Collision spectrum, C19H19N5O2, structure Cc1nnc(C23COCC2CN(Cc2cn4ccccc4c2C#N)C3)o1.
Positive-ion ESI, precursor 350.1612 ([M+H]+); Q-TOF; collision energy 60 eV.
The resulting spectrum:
strong (>30%): 155.0608 [C10H7N2+]
medium (5-30%): 129.0473 [C8H5N2+] 128.0501 [C9H6N+] 101.0391 [C8H5+] 78.0345
weak (<5%): 153.0451 [C10H5N2+] 102.0346 77.0392 [C6H5+]
